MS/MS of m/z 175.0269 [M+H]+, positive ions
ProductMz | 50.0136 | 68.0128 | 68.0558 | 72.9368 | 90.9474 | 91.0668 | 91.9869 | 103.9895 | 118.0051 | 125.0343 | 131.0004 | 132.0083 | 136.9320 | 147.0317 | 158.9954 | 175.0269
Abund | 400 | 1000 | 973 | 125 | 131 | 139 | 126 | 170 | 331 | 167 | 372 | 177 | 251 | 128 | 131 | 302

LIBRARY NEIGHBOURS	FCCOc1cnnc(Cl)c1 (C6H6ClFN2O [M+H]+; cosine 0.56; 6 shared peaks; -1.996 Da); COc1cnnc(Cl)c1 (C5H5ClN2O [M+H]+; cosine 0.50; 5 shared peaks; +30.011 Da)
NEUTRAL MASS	174.0196
FORMULA	C6H7ClN2O2
NEUTRAL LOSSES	CO (carbon monoxide) to 147.0317
SMILES	c1(OC)nnc(Cl)cc1OC
NAME	6-CHLORO-3,4-DIMETHOXYPYRIDAZINE
INSTRUMENT	Orbitrap ID-X
COLLISION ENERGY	NCE 45
